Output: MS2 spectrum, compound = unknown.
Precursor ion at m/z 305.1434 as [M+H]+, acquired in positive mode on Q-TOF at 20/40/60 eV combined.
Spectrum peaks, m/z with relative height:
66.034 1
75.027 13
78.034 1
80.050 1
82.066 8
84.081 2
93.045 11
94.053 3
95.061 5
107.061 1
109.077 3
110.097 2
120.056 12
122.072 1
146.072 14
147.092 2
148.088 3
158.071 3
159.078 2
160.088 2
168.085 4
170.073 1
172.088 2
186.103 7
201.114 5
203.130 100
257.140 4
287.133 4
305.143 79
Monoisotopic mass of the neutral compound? 304.1358. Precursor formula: C15H21N4OS+. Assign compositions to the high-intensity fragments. 203.130 C11H15N4+, 146.072 C8H8N3+, 120.056 C6H6N3+, 82.066 C5H8N+, 75.027 C3H7S+. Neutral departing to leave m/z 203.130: C4H6OS. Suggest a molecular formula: C15H20N4OS. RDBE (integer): 8. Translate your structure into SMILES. c1ccc2nnc(C3CCN(C(=O)C(C)SC)CC3)n2c1.
